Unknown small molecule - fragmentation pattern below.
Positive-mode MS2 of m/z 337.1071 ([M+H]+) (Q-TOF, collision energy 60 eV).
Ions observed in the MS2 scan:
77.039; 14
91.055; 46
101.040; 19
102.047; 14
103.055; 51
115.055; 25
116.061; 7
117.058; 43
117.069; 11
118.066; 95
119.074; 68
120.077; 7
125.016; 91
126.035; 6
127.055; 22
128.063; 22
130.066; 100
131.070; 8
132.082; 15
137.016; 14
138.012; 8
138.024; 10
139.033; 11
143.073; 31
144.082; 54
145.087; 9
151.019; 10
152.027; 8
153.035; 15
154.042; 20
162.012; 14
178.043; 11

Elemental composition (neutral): C15H17ClN4O3. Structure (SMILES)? Cc1nonc1CNC(=O)N1CCOC(c2ccccc2Cl)C1. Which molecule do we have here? 2-(2-chlorophenyl)-N-[(4-methyl-1,2,5-oxadiazol-3-yl)methyl]morpholine-4-carboxamide.
